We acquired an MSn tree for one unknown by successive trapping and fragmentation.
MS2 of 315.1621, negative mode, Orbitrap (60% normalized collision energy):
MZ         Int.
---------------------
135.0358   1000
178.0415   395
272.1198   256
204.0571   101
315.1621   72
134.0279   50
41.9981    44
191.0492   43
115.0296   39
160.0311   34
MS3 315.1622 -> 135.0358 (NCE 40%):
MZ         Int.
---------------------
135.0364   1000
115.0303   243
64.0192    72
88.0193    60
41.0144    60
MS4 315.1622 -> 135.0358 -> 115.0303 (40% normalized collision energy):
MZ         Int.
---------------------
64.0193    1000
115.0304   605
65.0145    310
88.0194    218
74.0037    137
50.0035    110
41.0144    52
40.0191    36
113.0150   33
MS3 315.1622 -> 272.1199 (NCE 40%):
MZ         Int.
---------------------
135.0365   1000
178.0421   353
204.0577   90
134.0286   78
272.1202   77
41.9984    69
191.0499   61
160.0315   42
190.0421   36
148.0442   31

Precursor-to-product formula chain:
C17H20FN4O- -(C10H16N2O)-> C7H4FN2- -(FH)-> C7H3N2-
C17H20FN4O- -(C2H5N)-> C15H15FN3O-
adduct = [M-H]-
formula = C17H21FN4O
smiles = CN1CCC2(CCCN2C(=O)c2cc(F)cc3[nH]cnc23)CC1
